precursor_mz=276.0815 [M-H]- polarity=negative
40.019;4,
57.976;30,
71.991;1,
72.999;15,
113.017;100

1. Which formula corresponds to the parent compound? C13H15N3O2S
2. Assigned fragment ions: 113.017 C4H5N2S-, 40.019 C2H2N-
3. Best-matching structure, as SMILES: Cc1nnc(CN(C)C(C(=O)O)c2ccccc2)s1
4. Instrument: Orbitrap ID-X, MSn scans merged into one pseudo-MS2
5. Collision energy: NCE 15/20/40/60 merged
